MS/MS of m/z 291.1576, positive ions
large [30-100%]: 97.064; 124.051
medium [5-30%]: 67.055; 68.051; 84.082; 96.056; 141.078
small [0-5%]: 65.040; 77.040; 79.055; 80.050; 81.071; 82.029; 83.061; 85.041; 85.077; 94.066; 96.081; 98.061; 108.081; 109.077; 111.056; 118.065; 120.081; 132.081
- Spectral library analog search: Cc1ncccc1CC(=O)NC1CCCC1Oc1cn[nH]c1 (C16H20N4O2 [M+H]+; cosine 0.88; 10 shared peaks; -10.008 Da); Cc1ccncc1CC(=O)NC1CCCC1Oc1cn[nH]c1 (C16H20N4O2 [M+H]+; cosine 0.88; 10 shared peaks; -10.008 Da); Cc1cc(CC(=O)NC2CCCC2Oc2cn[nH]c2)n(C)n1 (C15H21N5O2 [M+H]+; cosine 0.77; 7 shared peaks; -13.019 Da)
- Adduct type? [M+H]+
- Neutral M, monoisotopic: 290.1491
- Formula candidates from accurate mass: C10H19FN6O3 (+0.2 ppm), C13H18N6O2 (+4.1 ppm), C10H22ClF3N4 (+6.3 ppm); 22 CHNOPSFCl formulas within 10 ppm
- Molecular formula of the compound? C13H18N6O2
- Which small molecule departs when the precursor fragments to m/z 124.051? C8H13N3O
- Assigned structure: Cn1nncc1CC(=O)NC1CCCC1Oc1cn[nH]c1
- Instrument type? Bruker timsTOF Pro 2
- Collision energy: 60 eV
